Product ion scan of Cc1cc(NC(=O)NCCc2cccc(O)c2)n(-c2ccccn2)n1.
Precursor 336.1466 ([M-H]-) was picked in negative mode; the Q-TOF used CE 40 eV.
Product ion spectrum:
{93.0457, 56}
{106.0422, 12}
{107.0506, 22}
{119.0498, 14}
{122.0348, 5}
{136.0766, 84}
{162.0558, 35}
{173.0830, 100}
Collision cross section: 193.7
